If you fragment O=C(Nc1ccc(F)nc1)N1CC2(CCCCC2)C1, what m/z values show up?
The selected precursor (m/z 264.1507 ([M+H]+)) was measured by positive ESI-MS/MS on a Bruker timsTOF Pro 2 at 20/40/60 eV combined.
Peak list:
m/z	intensidade	atribuição
264.151	38	C14H19FN3O+
139.031	100	C6H4FN2O+
137.036	3
126.128	19	C8H16N+
119.024	26	C6H3N2O+
96.025	4	C5H3FN+
91.030	8
84.024	4
